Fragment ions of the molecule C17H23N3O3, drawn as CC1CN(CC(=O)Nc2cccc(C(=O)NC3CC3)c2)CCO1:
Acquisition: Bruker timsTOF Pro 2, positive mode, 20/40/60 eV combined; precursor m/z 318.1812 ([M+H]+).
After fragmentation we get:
+++ > 30 %: m/z 114.092 [C6H12NO+], 318.182 [C17H24N3O3+]
++ 5–30 %: m/z 84.081 [C5H10N+], 112.076 [C6H10NO+], 261.124 [C14H17N2O3+]
+ ≤ 5 %: m/z 70.065 [C4H8N+], 96.081 [C6H10N+], 99.068 [C5H9NO+], 203.082 [C11H11N2O2+]
